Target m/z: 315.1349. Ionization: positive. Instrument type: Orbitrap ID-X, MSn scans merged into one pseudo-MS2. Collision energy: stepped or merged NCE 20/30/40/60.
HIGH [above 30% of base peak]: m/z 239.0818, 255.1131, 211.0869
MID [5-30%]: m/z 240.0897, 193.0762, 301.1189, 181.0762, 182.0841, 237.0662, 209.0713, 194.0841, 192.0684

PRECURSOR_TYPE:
[M+H]+
Q: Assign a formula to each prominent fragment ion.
255.1131 C15H15N2O2+; 240.0897 C14H12N2O2+; 239.0818 C14H11N2O2+; 211.0869 C13H11N2O+; 193.0762 C13H9N2+
Label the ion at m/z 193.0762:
C13H9N2+
Which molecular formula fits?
C17H18N2O4
rdbe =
10
Structural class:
Indoles and derivatives / Pyridoindoles
Present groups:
ester; methoxy; benzene ring; pyridine; indole
Top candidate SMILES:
c12cc(OC)c(OC)cc1[nH]c1cnc(C(=O)OC)c(CC)c12
Compound:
DMCM
